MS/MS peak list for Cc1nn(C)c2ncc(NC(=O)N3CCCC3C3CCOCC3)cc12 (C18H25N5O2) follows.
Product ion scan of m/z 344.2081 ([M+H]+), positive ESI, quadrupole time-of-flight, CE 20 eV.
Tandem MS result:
strong (>30%): 189.078 [C9H9N4O+] 344.209 [C18H26N5O2+]
medium (5-30%): 156.139 [C9H18NO+] 182.119 [C10H16NO2+]
weak (<5%): 163.099 [C8H11N4+]
Ion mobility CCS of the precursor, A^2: 187.1
